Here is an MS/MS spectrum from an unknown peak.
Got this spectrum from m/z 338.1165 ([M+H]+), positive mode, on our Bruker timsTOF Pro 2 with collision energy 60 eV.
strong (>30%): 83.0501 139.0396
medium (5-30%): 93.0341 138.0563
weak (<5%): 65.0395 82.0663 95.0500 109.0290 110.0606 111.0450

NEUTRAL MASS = 337.1081
PRECURSOR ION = C17H21ClNO4+
FRAGMENTS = 139.0396 C7H7O3+; 138.0563 C7H8NO2+; 83.0501 C5H7O+
FORMULA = C17H20ClNO4
RDBE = 8
GROUPS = amide; alcohol; benzene ring; furan; aryl chloride
SMILES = CCC(CNC(=O)c1oc(CO)cc1C)Oc1ccccc1Cl
